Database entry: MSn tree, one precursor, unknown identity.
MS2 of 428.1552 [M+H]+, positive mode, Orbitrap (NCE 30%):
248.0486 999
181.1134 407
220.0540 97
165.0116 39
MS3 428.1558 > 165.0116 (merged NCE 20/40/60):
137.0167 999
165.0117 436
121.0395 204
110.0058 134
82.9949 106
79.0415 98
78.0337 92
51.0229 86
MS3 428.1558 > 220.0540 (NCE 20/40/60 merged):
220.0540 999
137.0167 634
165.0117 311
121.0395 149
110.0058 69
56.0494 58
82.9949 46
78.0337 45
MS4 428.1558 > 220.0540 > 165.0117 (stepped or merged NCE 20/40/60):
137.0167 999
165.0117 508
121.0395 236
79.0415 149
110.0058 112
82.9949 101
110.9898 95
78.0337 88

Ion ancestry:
C21H23FN5O2S+ -(C14H18FN3O)-> C7H5N2OS+
C21H23FN5O2S+ -(C11H13FN2O)-> C10H10N3OS+ -(C3H5N)-> C7H5N2OS+
Question: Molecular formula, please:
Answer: C21H22FN5O2S
Question: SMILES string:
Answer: CCc1nc2sc(C(c3ccco3)N3CCN(c4ccccc4F)CC3)c(O)n2n1
